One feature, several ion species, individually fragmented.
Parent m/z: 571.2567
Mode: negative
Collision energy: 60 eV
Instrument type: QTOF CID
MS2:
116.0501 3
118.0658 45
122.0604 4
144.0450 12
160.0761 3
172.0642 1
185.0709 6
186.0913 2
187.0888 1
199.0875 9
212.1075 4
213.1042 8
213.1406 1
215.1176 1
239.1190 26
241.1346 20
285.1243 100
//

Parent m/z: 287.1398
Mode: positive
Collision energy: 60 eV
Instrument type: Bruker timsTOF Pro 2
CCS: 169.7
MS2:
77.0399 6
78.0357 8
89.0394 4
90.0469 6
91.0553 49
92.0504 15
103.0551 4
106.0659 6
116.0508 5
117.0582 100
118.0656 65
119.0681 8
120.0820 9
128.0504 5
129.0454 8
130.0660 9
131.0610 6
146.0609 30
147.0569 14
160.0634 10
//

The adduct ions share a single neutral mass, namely 286.1320 from 571.2567 as [2M-H]-, 286.1325 from 287.1398 as [M+H]+.
1. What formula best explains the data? C16H18N2O3
2. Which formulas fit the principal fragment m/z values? from the [M+H]+ precursor, 146.0609 C9H8NO+, 118.0656 C8H8N+, 117.0582 C8H7N+, 92.0504 C6H6N+, 91.0553 C7H7+
3. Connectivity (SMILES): O=C(O)C1C2CCN(C(=O)c3cccnc3C3CC3)CC21
